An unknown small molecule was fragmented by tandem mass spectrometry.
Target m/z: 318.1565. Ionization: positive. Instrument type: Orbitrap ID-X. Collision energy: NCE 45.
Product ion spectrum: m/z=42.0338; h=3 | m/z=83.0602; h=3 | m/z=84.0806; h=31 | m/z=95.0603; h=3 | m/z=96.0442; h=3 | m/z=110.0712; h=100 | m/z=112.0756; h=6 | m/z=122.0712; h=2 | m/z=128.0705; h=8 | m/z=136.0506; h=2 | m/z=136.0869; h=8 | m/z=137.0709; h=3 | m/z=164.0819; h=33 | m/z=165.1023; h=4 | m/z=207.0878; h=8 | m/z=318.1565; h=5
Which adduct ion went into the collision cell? [M+H]+. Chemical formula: C15H19N5O3. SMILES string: C1CCN2C(=O)N(C3CCN(c4cnn(C)c4)C3=O)C(=O)C2C1.
